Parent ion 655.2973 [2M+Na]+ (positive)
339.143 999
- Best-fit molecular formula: C16H20N4O3
- Fragment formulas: 339.143 C16H20N4NaO3+
- Instrument: Bruker timsTOF Pro 2
- Which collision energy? stepped 20/40/60 eV
- Collision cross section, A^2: 250.9
